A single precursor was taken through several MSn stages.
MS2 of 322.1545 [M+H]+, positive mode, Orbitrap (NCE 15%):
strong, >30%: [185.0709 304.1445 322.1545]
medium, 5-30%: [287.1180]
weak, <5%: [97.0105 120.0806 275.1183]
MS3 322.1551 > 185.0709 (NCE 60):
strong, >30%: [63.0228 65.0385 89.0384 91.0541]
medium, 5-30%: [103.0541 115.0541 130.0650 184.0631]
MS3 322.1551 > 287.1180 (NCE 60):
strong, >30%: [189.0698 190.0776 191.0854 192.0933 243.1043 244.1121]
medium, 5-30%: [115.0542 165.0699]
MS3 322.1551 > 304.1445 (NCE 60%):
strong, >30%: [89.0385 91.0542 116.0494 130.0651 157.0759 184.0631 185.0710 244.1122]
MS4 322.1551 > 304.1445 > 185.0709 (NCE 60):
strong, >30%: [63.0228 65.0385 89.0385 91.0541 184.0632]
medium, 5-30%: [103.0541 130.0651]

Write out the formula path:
C19H20N3O2+ -(C8H11NO)-> C11H9N2O+
C19H20N3O2+ -(H5NO)-> C19H15N2O+
C19H20N3O2+ -(H2O)-> C19H18N3O+ -(C8H9N)-> C11H9N2O+
1. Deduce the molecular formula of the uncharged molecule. C19H19N3O2
2. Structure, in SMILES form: OC(CNCc1cccc(Oc2ncccn2)c1)c1ccccc1
3. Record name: 1-phenyl-2-{[3-(2-pyrimidinyloxy)benzyl]amino}ethanol
